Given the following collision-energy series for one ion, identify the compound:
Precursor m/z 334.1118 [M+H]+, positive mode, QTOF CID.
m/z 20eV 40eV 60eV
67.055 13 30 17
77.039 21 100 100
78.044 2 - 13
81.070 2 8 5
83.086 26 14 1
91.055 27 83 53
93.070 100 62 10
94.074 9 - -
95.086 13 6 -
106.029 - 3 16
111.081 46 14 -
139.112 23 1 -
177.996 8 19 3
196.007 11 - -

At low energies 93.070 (C7H9+) dominates the spectrum; 77.039 (C6H5+) does so at high energies.
{"fragments": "196.007 C8H6NO3S+, 177.996 C8H4NO2S+, 139.112 C9H15O+, 111.081 C7H11O+, 95.086 C7H11+, 93.070 C7H9+, 91.055 C7H7+, 83.086 C6H11+", "formula": "C17H19NO4S", "smiles": "CCOC1CC(OC(=O)c2csc(-c3ccco3)n2)C12CCC2"}
